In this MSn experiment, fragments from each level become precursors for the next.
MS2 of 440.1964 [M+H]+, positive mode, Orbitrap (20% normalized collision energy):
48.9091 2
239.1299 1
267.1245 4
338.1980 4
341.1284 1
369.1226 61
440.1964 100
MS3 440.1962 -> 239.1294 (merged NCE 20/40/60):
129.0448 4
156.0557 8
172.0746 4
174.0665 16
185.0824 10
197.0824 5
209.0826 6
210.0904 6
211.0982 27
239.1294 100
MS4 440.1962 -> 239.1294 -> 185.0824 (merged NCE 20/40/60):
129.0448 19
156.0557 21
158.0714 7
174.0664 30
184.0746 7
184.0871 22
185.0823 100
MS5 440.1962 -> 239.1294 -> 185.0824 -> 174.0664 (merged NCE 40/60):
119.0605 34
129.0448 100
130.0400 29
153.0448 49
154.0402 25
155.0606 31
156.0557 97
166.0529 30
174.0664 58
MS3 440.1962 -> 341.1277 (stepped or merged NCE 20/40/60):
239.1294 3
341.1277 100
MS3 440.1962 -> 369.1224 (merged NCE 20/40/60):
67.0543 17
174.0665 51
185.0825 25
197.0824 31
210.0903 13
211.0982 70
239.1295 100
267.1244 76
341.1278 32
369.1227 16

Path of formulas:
C22H27ClN7O+ -(C8H12ClN3O)-> C14H15N4+ -(C4H6)-> C10H9N4+
C22H27ClN7O+ -(C5H9NO)-> C17H18ClN6+
C22H27ClN7O+ -(C4H9N)-> C18H18ClN6O+
Formula: C22H26ClN7O
Smiles: O=C(C1CCCN(c2ccc3[nH]c(C4(n5cc(Cl)cn5)CC4)nc3n2)C1)N1CCCC1
